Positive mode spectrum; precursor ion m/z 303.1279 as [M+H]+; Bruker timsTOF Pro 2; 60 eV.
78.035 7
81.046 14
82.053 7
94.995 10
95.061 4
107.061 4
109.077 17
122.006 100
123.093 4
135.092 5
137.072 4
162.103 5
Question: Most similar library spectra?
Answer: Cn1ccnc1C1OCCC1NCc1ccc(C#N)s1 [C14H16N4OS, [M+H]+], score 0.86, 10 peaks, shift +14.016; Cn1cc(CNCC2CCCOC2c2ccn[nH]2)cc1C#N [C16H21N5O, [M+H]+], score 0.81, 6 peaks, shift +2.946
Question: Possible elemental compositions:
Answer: C7H20ClFN8S (+0.7 ppm), C15H18N4OS (+1.6 ppm), C7H14F4N8O (-6.8 ppm), C16H19N2O2P (+7.3 ppm); 40 CHNOPSFCl formulas within 10 ppm
Question: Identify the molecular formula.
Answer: C15H18N4OS
Question: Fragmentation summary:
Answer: 122.006 C6H4NS+, 109.077 C6H9N2+, 81.046 C4H5N2+
Question: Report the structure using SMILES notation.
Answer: CCn1ccnc1C1OCCC1NCc1cc(C#N)cs1
